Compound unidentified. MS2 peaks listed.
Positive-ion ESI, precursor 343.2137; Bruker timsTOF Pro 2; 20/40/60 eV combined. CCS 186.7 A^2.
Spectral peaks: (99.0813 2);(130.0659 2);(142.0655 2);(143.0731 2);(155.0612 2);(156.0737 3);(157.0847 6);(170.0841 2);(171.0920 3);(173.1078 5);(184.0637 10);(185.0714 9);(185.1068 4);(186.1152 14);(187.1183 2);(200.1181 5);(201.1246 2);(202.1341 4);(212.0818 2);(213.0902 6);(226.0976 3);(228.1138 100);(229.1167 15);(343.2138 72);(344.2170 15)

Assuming [M+H]+, subtracting the adduct gives 343.2137 - 1.0073 = 342.2064 Da for the neutral.
With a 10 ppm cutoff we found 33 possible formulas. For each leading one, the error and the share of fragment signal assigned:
C10H28FN8O2P +2.2 ppm, 64%
C19H26N4O2 +2.5 ppm, 80%
C9H24F2N10O2 +3.6 ppm, 66%
C11H30N6O4S +4.4 ppm, 60%
C12H23FN10O +7.0 ppm, 70%
Selected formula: C19H26N4O2 (error +2.5 ppm, RDBE 9).
Diagnostic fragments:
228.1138 C13H14N3O+, loss of C6H13NO
200.1181 C12H14N3+, loss of C7H13NO2
186.1152 C12H14N2+, loss of C7H13N2O2
185.1068 C12H13N2+, loss of C7H14N2O2
185.0714 C11H9N2O+, loss of C8H18N2O
184.0637 C11H8N2O+, loss of C8H19N2O
173.1078 C11H13N2+, loss of C8H14N2O2
Annotation: CC(NC(=O)NCc1cc(N(C)C)nc2ccccc12)C1CCCO1, C19H26N4O2
